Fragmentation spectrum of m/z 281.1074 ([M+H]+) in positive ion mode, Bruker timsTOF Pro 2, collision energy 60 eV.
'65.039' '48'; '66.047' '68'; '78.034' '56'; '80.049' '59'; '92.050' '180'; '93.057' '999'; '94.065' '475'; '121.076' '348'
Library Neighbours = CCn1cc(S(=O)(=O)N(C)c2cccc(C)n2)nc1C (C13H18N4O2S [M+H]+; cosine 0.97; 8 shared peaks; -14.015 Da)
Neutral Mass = 280.0994
Formula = C12H16N4O2S
Precursor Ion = C12H17N4O2S+
Fragments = 121.076 C7H9N2+, 94.065 C6H8N+, 93.057 C6H7N+
Smiles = CCn1cc(S(=O)(=O)N(C)c2cccc(C)n2)cn1
